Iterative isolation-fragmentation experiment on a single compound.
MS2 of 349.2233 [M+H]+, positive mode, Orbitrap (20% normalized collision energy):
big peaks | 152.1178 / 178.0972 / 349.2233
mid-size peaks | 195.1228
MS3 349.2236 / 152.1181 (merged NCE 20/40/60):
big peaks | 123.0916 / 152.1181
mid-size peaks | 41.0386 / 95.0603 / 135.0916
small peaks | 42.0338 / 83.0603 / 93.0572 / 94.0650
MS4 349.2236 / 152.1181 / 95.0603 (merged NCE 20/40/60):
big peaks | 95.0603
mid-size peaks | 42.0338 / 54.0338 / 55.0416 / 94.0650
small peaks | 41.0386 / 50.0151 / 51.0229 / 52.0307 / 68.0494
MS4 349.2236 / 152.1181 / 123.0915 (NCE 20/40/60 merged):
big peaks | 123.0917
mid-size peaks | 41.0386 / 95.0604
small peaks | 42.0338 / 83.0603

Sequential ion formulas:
C18H29N4O3+, minus C10H15NO3 gives C8H14N3+, minus C3H7N gives C5H7N2+
C18H29N4O3+, minus C10H15NO3 gives C8H14N3+, minus CH3N gives C7H11N2+
{"formula": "C18H28N4O3", "smiles": "CCOC(=O)C1CCC(NC(=O)N2CCC(c3cnn(C)c3)C2)CC1"}
